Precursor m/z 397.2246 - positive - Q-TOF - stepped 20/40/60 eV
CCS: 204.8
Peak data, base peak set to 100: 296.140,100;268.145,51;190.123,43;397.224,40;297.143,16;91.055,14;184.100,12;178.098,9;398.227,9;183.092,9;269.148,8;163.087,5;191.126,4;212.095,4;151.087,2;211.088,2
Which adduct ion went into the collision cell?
[M+H]+
So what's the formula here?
C22H28N4O3
In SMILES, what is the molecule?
O=C(Nc1ccc(N2CCOCC2)cn1)C(c1ccccc1)N1CCC(O)CC1
So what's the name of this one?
2-(4-hydroxypiperidin-1-yl)-N-[5-(morpholin-4-yl)pyridin-2-yl]-2-phenylacetamide
